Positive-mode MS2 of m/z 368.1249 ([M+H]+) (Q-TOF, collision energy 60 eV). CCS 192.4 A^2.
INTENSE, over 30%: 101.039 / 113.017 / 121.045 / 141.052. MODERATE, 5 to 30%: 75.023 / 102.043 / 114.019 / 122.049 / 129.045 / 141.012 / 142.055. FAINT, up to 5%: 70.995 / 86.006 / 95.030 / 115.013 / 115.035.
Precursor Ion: C17H20F2N3O2S+
Formula: C17H19F2N3O2S
Rdbe: 9
Smiles: CC(C)C(=O)Nc1nc(CC(=O)NC(C)c2ccc(F)cc2F)cs1
